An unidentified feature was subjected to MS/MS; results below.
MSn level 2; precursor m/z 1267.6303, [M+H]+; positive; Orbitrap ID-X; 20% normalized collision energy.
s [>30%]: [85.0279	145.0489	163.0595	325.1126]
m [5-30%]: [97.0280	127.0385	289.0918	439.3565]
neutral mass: 1266.6245
precursor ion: C60H99O28+
fragments: 325.1126 C12H21O10+, 163.0595 C6H11O5+, 145.0489 C6H9O4+, 127.0385 C6H7O3+, 85.0279 C4H5O2+
formula: C60H98O28
rdbe: 12
class: Lipids and lipid-like molecules > Prenol lipids
np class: Terpenoids; Triterpenoids; Oleanane triterpenoids
groups: ester; alcohol; glycoside
name: Congmunoside X
smiles: CC1(C)CCC2(C(=O)OC3OC(CO)C(O)C(O)C3O)CCC3(C)C(=CCC4C5(C)CCC(OC6OC(CO)C(O)C(OC7OC(CO)C(O)C(OC8OC(CO)C(O)C(O)C8O)C7O)C6OC6OC(CO)C(O)C(O)C6O)C(C)(C)C5CCC43C)C2C1
main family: Araliaceae
